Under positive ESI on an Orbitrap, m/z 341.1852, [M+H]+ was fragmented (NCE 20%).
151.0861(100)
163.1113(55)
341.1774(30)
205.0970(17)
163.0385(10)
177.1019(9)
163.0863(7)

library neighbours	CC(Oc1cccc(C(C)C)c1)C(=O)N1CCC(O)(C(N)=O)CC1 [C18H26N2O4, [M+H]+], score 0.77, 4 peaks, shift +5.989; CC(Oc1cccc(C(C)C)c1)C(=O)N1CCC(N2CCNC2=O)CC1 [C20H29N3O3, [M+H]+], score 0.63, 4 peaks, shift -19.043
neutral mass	340.1787
candidate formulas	C15H33ClN2S2 (+1.6 ppm), C20H24N2O3 (-2.3 ppm), C20H27ClF2 (+2.9 ppm), C13H24N8OS (-4.3 ppm); 21 CHNOPSFCl formulas within 5 ppm
formula	C20H24N2O3
smiles	CC(=O)Nc1cccc(NC(=O)C(C)Oc2ccc(C(C)C)cc2)c1
